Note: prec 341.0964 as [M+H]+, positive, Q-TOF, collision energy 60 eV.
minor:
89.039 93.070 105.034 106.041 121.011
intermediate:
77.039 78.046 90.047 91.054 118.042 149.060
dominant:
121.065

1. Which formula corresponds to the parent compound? C18H16N2O3S
2. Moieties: ester; methoxy; thioether; benzene ring
3. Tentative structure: c1(SCc2ccc(C(=O)OC)cc2)nnc(Cc2ccccc2)o1
